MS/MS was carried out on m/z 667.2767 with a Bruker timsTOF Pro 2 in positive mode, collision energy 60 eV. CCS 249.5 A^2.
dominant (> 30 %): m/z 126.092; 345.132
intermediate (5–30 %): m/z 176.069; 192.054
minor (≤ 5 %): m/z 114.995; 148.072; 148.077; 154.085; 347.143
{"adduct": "[2M+Na]+", "neutral_mass": "322.1430", "formula": "C18H18N4O2", "rdbe": "12", "smiles": "CCC(c1nc(-c2nccc3ccccc23)no1)N1CCCC1=O"}
